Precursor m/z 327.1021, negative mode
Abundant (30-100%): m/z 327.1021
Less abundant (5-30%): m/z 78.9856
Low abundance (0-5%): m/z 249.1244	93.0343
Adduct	[M-H]-
Candidate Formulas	C14H20N2O5S (+0.3 ppm), C17H25ClS2 (+2.3 ppm), C9H15F3N6O4 (-4.0 ppm), C16H21ClO5 (+5.0 ppm); 35 CHNOPSFCl formulas within 5 ppm
Formula	C14H20N2O5S
Precursor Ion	C14H19N2O5S-
Fragments	249.1244 C13H17N2O3-, 93.0343 C6H5O-, 78.9856 CH3O2S-
Smiles	CS(=O)(=O)N1CCN(CCOc2cccc(C(=O)O)c2)CC1
Instrument	Orbitrap ID-X
Collision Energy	20% (normalized)
